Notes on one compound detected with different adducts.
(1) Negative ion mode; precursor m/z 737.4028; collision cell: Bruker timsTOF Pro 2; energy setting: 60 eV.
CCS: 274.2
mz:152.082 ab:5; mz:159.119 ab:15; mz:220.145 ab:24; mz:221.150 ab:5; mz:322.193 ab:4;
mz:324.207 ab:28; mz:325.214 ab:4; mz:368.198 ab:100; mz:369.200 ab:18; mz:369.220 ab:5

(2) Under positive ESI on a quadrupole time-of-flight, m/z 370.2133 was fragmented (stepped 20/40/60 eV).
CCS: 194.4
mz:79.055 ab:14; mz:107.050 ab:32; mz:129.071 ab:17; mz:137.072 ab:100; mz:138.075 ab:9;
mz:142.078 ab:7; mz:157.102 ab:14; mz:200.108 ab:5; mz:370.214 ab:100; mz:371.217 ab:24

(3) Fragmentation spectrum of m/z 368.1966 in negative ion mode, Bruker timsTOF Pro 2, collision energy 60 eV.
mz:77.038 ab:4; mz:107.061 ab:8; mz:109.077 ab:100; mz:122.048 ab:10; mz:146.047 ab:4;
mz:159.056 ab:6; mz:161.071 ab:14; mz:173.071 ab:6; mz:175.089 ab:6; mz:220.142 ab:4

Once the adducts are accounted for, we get 369.2050 from 737.4028 as [2M-H]-, 369.2060 from 370.2133 as [M+H]+, 369.2039 from 368.1966 as [M-H]-.
Formula	C21H27N3O3
Fragments	from the [M+H]+ precursor, 157.102 C12H13+, 137.072 C7H9N2O+, 129.071 C10H9+, 107.050 C7H7O+, 79.055 C6H7+
Smiles	Cc1nn(C)c(C)c1C(=O)N1CCC(C(CC(=O)O)c2ccccc2)CC1
Name	3-phenyl-3-[1-(1,3,5-trimethyl-1H-pyrazole-4-carbonyl)piperidin-4-yl]propanoic acid
